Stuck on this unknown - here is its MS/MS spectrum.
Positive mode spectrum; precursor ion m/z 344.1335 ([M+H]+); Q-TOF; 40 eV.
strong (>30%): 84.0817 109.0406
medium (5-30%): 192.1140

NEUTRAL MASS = 343.1256
PRECURSOR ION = C14H17F3N5O2+
FRAGMENTS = 84.0817 C5H10N+
DIAGNOSTIC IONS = 84.0817 = tetrahydropyridinium (piperidine type)
FORMULA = C14H16F3N5O2
SMILES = Cc1cc(C(=O)N2CCCCC2c2nnc(CC(F)(F)F)o2)[nH]n1
NAME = 1-(3-methyl-1H-pyrazole-5-carbonyl)-2-[5-(2,2,2-trifluoroethyl)-1,3,4-oxadiazol-2-yl]piperidine
